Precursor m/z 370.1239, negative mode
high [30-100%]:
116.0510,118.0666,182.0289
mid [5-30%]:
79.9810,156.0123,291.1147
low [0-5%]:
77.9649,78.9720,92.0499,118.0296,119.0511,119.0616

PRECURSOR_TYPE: [M-H]-. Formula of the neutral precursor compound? C19H21N3O3S. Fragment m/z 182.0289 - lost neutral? C11H12N2O. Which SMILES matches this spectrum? CCn1c(C(=O)NC(C)c2ccc(S(N)(=O)=O)cc2)cc2ccccc21. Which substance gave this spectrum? 1-ethyl-N-[1-(4-sulfamoylphenyl)ethyl]-1H-indole-2-carboxamide. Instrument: Bruker timsTOF Pro 2. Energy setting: 60 eV. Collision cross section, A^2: 204.4.
